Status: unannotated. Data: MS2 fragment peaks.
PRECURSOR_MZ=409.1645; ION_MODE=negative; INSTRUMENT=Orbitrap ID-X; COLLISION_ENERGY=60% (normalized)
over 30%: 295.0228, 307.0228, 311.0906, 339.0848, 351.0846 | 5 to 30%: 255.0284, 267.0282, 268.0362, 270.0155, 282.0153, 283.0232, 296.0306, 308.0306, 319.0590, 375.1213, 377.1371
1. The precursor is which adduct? [M-H]-
2. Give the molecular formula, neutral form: C24H26O6
3. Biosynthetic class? Shikimates and Phenylpropanoids / Xanthones / Plant xanthones
4. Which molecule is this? Cratoxyarborenone E
5. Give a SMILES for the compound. COc1c(O)cc2c(=O)c3c(O)cc(O)c(CC=C(C)C)c3oc2c1CC=C(C)C
